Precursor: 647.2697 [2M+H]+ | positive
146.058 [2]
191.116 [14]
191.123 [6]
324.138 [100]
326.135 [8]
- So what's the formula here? C15H21N3O3S
- Best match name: N-{[(2R,3S)-1-ethyl-5-oxo-2-(pyridin-3-yl)pyrrolidin-3-yl]methyl}cyclopropanesulfonamide
- What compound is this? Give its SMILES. CCN1C(=O)CC(CNS(=O)(=O)C2CC2)C1c1cccnc1
- Instrument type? Bruker timsTOF Pro 2
- Which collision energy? stepped 20/40/60 eV
- Collision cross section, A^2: 248.9
